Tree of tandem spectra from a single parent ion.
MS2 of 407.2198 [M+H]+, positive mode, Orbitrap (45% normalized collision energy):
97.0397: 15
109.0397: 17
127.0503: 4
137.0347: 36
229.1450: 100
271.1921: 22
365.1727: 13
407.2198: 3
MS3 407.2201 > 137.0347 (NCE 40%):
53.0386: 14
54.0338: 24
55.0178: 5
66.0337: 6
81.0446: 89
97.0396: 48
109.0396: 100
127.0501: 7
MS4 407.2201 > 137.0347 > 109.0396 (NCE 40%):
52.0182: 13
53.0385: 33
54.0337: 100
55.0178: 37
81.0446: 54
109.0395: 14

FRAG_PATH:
C22H27N6O2+ -(C16H22N4)-> C6H5N2O2+ -(CO)-> C5H5N2O+
Neutral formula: C22H26N6O2. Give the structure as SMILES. CC(C)n1c(N2CC3CN(C(=O)Cn4ncccc4=O)CC3C2)nc2ccccc21.
